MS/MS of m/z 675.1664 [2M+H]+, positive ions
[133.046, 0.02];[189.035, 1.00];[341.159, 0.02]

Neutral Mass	337.0784
Formula	C16H16FNO4S
Rdbe	9
Instrument	Bruker timsTOF Pro 2
Collision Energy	60 eV
Ccs	239.6
